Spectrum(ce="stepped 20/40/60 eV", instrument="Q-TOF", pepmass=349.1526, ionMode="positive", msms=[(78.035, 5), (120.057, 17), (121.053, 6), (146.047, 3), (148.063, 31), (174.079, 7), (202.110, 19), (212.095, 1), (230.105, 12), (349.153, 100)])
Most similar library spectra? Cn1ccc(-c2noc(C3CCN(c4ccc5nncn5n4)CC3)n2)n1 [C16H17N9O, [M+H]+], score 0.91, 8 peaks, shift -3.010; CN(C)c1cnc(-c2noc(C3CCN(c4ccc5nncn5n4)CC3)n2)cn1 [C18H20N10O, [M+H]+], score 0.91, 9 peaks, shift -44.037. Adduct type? [M+H]+. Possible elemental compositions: C17H16N8O (+1.8 ppm), C15H28Cl2F2O2 (+5.4 ppm), C11H21ClN8O3 (+8.1 ppm); 66 CHNOPSFCl formulas within 10 ppm. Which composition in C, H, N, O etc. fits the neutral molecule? C17H16N8O. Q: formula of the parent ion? C17H17N8O+. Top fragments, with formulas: 202.110 C10H12N5+; 174.079 C8H8N5+; 148.063 C6H6N5+; 121.053 C5H5N4+; 120.057 C6H6N3+. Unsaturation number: 14. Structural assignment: c1ccc(-c2noc(C3CCN(c4ccc5nncn5n4)CC3)n2)nc1.
